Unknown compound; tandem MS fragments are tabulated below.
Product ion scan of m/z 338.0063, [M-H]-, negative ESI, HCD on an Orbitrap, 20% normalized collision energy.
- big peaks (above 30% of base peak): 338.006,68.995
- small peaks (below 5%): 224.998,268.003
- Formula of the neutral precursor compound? C13H7F6NOS
- Proposed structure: O=C(Nc1ccc(-c2ccccc2C(F)(F)F)s1)C(F)(F)F
- What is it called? 2,2,2-trifluoro-N-{5-[2-(trifluoromethyl)phenyl]-2-thienyl}acetamide
